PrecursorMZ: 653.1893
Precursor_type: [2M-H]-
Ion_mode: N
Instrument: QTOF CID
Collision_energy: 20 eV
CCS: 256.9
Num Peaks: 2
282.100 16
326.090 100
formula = C15H13N5O4
fragments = 326.090 C15H12N5O4-; 282.100 C14H12N5O2-
smiles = O=C(O)c1cccc(C(=O)NCCc2nnc(-c3ccco3)[nH]2)n1
